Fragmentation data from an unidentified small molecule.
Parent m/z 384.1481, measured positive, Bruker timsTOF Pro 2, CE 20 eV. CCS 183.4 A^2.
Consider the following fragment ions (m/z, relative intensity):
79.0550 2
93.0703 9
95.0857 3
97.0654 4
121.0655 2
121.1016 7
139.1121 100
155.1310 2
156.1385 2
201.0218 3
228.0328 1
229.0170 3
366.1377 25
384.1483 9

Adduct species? [M+H]+. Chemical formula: C18H25NO6S. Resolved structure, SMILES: COc1ccc(S(=O)(=O)NC2C3CCCOC3C2(C)C)c(CC(=O)O)c1.
